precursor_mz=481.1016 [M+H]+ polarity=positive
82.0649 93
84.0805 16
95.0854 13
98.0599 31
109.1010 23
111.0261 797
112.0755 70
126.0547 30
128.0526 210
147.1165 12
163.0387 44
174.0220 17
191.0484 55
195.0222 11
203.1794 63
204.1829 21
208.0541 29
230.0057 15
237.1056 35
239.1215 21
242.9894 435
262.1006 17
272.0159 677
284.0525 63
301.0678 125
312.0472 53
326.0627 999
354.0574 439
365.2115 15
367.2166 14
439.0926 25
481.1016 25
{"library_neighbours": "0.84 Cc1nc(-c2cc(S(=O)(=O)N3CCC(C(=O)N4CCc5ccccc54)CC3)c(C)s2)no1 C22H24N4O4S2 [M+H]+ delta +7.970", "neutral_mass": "480.0960", "formula": "C20H24N4O4S3", "fragments": "354.0574 C14H16N3O4S2+, 326.0627 C13H16N3O3S2+, 301.0678 C12H17N2O3S2+, 272.0159 C9H10N3O3S2+, 242.9894 C8H7N2O3S2+, 128.0526 C6H10NS+, 111.0261 C6H7S+, 82.0649 C5H8N+", "smiles": "c1ccc(CCNC(=O)C2CCN(S(=O)(=O)c3cc(-c4noc(C)n4)sc3C)CC2)s1", "instrument": "Orbitrap ID-X", "collision_energy": "30% (normalized)"}
